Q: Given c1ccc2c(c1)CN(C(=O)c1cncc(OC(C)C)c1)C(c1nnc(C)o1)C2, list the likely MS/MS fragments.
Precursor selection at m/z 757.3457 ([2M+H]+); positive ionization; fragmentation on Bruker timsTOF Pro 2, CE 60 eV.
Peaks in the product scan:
122.0248 (27, C6H4NO2+), 132.0780 (2), 164.0710 (100, C9H10NO2+), 253.0979 (16, C15H13N2O2+), 295.1446 (25, C18H19N2O2+), 337.1293 (6, C18H17N4O3+), 379.1772 (8, C21H23N4O3+)
CCS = 278.7
